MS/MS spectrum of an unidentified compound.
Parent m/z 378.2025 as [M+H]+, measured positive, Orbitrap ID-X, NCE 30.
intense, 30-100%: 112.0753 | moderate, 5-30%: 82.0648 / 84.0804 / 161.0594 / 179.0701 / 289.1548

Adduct [M+H]+ -> M = 378.2025 - 1.0073 = 377.1952 Da
How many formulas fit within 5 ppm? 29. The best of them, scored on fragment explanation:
C19H27N3O5 +0.4 ppm, 100%
C12H27N9O3S -1.4 ppm, 96%
C13H28N7O4P +3.1 ppm, 96%
Fragment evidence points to C19H27N3O5; deviation +0.4 ppm, 8 rings plus double bonds.
The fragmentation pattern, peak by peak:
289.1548 C16H21N2O3+, loss of C3H7NO2
179.0701 C10H11O3+, loss of C9H17N3O2
161.0594 C10H9O2+, loss of C9H19N3O3
112.0753 C6H10NO+, loss of C13H18N2O4
84.0804 C5H10N+, loss of C14H18N2O5; tetrahydropyridinium (piperidine type)
82.0648 C5H8N+, loss of C14H20N2O5
Q: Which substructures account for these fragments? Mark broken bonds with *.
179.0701 *CCc1ccc(C(=O)O)cc1OC
161.0594 *CCc1ccc(C(*)=O)cc1OC
84.0804 *C1CCN(*)CC1
82.0648 *C1CCN(*)CC1
These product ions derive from COc1cc(C(=O)O)ccc1CCNC(=O)C1CCN(C(=O)N(C)C)CC1, molecular formula C19H27N3O5.
